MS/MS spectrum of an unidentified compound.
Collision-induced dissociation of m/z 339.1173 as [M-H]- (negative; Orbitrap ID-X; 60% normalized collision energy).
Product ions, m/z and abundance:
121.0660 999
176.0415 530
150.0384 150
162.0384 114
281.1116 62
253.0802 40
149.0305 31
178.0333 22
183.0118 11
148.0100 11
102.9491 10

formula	C19H20N2O2S
smiles	Cc1cc(C)cc(OCC(=O)Nc2sc3c(c2C#N)CCCC3)c1
